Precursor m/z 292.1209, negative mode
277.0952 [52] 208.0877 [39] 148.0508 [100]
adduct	[M-H]-
candidate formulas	C16H15N5O (+1.8 ppm), C8H16F5N5O (+2.3 ppm), C16H23NS2 (+3.4 ppm), C14H20N3O2P (-3.9 ppm); 11 CHNOPSFCl formulas within 5 ppm
formula	C16H15N5O
smiles	Cc1ccc2ncnc(N3Cc4nc(C)[nH]c(=O)c4C3)c2c1
instrument	Orbitrap ID-X
collision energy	NCE 45
